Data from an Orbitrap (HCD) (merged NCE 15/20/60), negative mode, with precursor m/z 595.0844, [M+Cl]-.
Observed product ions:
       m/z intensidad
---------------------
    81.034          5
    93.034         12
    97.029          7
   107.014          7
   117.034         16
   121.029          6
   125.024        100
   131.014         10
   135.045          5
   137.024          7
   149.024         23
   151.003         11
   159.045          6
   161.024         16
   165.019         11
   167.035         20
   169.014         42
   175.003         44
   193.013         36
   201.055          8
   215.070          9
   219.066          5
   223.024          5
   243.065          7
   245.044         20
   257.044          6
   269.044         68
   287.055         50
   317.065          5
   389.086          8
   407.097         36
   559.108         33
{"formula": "C26H24O14", "smiles": "O=C(OC1C(c2c(O)cc(O)c(C(=O)c3ccc(O)cc3)c2O)OC(CO)C(O)C1O)c1cc(O)c(O)c(O)c1"}
